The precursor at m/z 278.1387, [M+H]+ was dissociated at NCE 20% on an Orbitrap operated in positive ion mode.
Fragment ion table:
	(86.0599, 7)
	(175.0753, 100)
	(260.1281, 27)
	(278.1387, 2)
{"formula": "C15H19NO4", "smiles": "CC(CNC(=O)c1cccc(C2CCOC2)c1)C(=O)O"}
